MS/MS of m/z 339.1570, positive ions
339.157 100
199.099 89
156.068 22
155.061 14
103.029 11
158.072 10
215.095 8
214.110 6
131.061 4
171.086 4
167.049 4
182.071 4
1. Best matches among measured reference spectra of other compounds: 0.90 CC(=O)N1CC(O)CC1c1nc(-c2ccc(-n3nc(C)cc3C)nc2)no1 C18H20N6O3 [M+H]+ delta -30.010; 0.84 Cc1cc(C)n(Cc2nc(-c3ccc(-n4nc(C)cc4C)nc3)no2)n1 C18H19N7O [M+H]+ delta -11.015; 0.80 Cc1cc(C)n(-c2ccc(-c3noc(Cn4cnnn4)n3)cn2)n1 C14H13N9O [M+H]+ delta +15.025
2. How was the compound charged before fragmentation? [M+H]+
3. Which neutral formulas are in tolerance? C17H18N6O2 (+1.8 ppm), C14H22ClF3N4 (+3.6 ppm), C16H25F3O2S (-8.9 ppm); 56 CHNOPSFCl formulas within 10 ppm
4. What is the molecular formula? C17H18N6O2
5. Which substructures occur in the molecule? amide, pyridine, pyrazole
6. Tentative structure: Cc1cc(C)n(-c2ccc(-c3noc(CNC(=O)C4CC4)n3)cn2)n1
7. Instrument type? Bruker timsTOF Pro 2
8. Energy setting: 20/40/60 eV combined
9. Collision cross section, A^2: 190.4
